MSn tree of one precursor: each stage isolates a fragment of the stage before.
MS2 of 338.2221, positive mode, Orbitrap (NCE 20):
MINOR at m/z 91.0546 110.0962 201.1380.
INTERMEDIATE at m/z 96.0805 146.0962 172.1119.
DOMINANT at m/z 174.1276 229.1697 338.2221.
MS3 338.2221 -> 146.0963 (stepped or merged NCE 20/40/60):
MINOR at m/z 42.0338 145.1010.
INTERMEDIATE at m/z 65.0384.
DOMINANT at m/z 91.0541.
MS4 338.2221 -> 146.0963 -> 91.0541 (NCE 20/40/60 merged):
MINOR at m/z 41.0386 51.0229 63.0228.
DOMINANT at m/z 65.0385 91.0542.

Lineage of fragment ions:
C21H28N3O+ -(C11H16N2O)-> C10H12N+ -(C3H5N)-> C7H7+
In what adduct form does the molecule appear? [M+H]+
Determine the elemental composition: C21H27N3O
Inferred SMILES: Cc1cc(OC2CN(C3CCN(Cc4ccccc4)CC3)C2)ccn1
